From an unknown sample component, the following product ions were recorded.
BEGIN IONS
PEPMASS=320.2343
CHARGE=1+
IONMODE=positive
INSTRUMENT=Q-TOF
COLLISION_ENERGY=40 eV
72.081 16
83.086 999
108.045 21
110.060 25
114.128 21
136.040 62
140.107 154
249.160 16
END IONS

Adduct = [M+H]+
Fragments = 140.107 C8H14NO+; 136.040 C7H6NO2+; 83.086 C6H11+
Formula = C18H29N3O2
Smiles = CN(CC1CCCC1)C(=O)NCC(c1ccco1)N1CCCC1
